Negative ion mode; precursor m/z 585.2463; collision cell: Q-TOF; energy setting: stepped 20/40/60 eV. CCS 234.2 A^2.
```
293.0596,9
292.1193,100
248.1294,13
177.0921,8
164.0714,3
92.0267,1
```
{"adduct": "[2M-H]-", "formula": "C15H19NO5", "rdbe": "7", "groups": "carboxylic acid, amide, benzene ring", "smiles": "CC(NC(=O)c1cccc(OCC2CCCO2)c1)C(=O)O"}
